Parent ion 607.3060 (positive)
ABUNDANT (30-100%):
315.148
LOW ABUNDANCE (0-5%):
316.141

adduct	[2M+Na]+
formula	C16H21FN2O2
fragments	315.148 C16H21FN2NaO2+
instrument	Bruker timsTOF Pro 2
collision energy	40 eV
ccs	238.4
